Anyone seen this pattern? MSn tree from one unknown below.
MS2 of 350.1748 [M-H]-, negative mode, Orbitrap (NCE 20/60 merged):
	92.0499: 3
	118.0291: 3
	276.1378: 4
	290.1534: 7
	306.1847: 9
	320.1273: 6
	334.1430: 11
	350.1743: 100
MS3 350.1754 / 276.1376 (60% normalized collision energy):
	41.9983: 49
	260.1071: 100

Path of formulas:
C22H24NO3-, minus C3H6O2 gives C19H18NO-
1. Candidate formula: C22H25NO3
2. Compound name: 4-{[(5,5,8,8-Tetramethyl-5,6,7,8-tetrahydronaphthalen-2-yl)carbonyl]amino}benzoic acid
3. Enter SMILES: CC1(C)CCC(C)(C)c2cc(C(=O)Nc3ccc(C(=O)O)cc3)ccc21
